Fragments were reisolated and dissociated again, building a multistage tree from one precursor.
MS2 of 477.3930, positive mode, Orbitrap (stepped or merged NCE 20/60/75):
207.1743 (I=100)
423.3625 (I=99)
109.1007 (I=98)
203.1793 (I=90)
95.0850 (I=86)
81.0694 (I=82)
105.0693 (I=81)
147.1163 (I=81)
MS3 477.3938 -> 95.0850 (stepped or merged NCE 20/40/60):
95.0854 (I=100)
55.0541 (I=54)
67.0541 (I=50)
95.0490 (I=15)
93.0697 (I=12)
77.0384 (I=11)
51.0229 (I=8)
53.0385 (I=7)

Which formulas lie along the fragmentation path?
C30H53O4+ -(C23H42O4)-> C7H11+
- Adduct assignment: [M+H]+
- What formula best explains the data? C30H52O4
- Any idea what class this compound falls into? Prenol lipids / Triterpenoids
- Enter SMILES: CC(C)=CCCC(C)(O)C1CCC2(C)C1C(O)CC1C3(C)CCC(O)C(C)(C)C3C(O)CC12C
- What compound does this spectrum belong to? Protopanaxatriol
